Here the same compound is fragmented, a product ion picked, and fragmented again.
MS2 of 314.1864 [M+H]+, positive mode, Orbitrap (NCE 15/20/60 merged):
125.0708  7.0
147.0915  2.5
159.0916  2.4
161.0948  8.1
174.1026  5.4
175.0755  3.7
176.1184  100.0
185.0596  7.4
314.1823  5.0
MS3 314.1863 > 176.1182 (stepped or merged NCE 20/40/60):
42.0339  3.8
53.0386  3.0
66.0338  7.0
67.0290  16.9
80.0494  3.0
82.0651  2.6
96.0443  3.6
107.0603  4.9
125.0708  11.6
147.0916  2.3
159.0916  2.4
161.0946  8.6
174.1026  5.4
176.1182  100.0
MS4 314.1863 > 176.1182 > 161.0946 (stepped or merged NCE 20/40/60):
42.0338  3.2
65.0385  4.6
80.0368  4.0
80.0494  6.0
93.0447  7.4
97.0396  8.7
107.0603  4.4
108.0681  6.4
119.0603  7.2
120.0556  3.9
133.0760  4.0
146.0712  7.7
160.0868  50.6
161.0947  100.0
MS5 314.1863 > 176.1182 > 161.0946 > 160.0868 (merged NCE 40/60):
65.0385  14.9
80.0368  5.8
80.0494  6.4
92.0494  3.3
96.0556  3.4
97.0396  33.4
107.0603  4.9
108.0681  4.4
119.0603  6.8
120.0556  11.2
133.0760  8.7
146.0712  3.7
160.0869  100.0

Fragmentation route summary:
C18H24N3O2+ -(C8H10O2)-> C10H14N3+ -(CH3)-> C9H11N3+ -(H)-> C9H10N3+
Q: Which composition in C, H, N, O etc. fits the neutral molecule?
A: C18H23N3O2
Q: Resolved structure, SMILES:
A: COc1ccc(C2CCCN2c2nc(C)cc(C)n2)c(OC)c1
